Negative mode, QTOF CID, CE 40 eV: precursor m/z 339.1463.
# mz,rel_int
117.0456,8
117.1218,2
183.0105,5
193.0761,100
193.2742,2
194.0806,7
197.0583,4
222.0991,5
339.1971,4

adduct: [M+HCOO]-
candidate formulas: C17H18N4O (+0.1 ppm), C9H19F5N4O (+0.7 ppm), C9H22N6O3S (+2.3 ppm), C10H23N4O4P (+8.2 ppm), C12H24FN2O3P (-9.4 ppm); 22 CHNOPSFCl formulas within 10 ppm
formula: C17H18N4O
smiles: CCNC(=O)NCc1ccc(-n2cnc3ccccc32)cc1
